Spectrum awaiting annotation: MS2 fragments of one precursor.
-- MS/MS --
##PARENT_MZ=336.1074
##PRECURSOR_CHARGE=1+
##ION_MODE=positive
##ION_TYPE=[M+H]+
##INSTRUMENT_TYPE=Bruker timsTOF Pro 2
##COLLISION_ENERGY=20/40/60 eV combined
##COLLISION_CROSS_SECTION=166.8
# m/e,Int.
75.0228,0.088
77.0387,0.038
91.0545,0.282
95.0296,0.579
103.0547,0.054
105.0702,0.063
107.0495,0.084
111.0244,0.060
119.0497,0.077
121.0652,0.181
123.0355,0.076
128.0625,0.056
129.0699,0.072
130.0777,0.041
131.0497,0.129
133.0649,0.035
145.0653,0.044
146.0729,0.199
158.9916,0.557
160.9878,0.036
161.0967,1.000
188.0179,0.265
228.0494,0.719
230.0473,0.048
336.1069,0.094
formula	C17H18FNO3S
name	1-(2-fluorobenzenesulfonyl)-3-(2-methoxyphenyl)pyrrolidine
smiles	COc1ccccc1C1CCN(S(=O)(=O)c2ccccc2F)C1
